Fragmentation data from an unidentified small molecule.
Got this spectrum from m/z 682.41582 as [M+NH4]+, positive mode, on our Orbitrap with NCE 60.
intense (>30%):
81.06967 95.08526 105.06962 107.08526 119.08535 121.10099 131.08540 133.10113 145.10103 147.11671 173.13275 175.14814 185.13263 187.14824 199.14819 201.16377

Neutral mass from [M+NH4]+: 682.41582 - 18.0338 = 664.3820 Da.
Neutral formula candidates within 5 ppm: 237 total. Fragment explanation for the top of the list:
C36H55F3N4S2 0.0 ppm, 100%
C34H52N10S2 +0.3 ppm, 100%
C49H48N2 +0.4 ppm, 100%
C36H56O11 -0.4 ppm, 100%
C41H49F5N2 +0.6 ppm, 100%
The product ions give C36H56O11 and C49H48N2 the same support; formula: C36H56O11 (-0.4 ppm, RDBE 9).
Product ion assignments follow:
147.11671 C11H15+, loss of C25H45NO11
145.10103 C11H13+, loss of C25H47NO11
119.08535 C9H11+, loss of C27H49NO11
107.08526 C8H11+, loss of C28H49NO11
95.08526 C7H11+, loss of C29H49NO11
Taken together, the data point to Ilexsaponin A1 (C36H56O11; CC1CCC2(C(=O)OC3OC(CO)C(O)C(O)C3O)CCC3(C)C(=CCC4C5(C)CCC(O)C(C)(C(=O)O)C5CCC43C)C2C1(C)O).
Occurrence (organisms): Ilex pubescens, Ilex rotunda, Ilex pernyi and 6 more
